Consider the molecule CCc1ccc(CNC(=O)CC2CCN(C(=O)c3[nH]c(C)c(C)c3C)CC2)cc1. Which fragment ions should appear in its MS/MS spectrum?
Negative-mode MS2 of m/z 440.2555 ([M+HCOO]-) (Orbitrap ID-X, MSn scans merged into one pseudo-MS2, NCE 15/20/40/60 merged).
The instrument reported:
over 30%: 44.998,394.250,259.181. 5 to 30%: 151.087. up to 5%: 108.081,440.256,276.171,41.998.
